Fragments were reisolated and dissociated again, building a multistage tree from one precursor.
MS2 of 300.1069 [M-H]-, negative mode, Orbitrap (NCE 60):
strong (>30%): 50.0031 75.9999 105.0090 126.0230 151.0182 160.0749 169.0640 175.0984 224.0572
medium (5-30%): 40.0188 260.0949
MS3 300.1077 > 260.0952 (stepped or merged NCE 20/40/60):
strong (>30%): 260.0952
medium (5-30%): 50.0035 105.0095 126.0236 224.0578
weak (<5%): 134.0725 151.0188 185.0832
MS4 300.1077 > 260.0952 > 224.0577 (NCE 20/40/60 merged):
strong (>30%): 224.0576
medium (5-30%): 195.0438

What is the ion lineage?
C12H13F3N5O- -(F2H2)-> C12H11FN5O- -(CH5F)-> C11H6N5O-
Q: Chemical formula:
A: C12H14F3N5O
Q: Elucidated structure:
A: Cc1nn(C)c(C)c1-c1cc(C(=O)NCC(F)(F)F)[nH]n1
